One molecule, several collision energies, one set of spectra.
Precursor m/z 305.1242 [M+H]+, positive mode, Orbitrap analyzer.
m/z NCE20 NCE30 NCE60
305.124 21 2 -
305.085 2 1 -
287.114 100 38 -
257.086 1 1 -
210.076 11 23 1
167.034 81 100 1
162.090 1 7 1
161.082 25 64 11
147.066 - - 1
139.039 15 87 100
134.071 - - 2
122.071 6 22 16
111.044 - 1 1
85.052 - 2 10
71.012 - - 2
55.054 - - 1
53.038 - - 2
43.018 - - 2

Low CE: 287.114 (C14H15N4O3+) most intense. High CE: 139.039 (C7H7O3+) most intense.
fragments	287.114 C14H15N4O3+; 210.076 C10H12NO4+; 167.034 C8H7O4+; 161.082 C8H9N4+; 139.039 C7H7O3+; 122.071 C6H8N3+
formula	C14H16N4O4
smiles	Cc1cc(=O)c(OCC(=O)NCCNc2ncccn2)co1
